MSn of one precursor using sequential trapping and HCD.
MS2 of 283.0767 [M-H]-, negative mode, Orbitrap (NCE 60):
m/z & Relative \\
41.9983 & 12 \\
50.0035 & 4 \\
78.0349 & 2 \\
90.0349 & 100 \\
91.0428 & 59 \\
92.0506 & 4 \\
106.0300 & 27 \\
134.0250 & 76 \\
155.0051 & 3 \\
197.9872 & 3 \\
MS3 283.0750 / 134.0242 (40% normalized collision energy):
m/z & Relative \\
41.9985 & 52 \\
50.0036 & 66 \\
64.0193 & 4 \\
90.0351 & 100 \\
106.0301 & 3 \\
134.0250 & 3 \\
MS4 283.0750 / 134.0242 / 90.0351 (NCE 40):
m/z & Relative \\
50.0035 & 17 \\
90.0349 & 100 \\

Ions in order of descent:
C12H15N2O4S-, minus C5H11NO2S gives C7H4NO2-, minus CO2 gives C6H4N-
formula	C12H16N2O4S
smiles	O=C(O)c1ccccc1NS(=O)(=O)N1CCCCC1
name	2-[(piperidine-1-sulfonyl)amino]benzoic acid
